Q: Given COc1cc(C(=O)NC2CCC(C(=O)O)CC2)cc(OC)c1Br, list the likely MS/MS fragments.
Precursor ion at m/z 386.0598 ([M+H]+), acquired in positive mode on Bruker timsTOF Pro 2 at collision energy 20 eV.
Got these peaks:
abundant [above 30% of base peak]:
242.966; 386.061
less abundant [5-30%]:
126.092; 216.986; 259.992; 340.053
